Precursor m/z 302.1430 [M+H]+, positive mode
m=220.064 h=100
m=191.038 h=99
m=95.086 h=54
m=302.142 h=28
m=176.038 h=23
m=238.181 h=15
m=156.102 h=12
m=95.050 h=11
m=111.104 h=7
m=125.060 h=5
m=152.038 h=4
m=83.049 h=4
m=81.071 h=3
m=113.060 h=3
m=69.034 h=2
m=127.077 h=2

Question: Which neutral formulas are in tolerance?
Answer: C13H21FN3O2P (+0.6 ppm), C14H23NO4S (+3.1 ppm), C10H23NO9 (-5.2 ppm); 27 CHNOPSFCl formulas within 10 ppm
Question: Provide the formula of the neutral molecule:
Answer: C14H23NO4S
Question: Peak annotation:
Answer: 220.064 C8H14NO4S+; 191.038 C7H11O4S+; 95.086 C7H11+
Question: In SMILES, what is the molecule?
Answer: C1CN(S(=O)(=O)CC2CC3COCC3O2)CC(C)=C1C
Question: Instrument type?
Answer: Bruker timsTOF Pro 2
Question: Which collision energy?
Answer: 20 eV
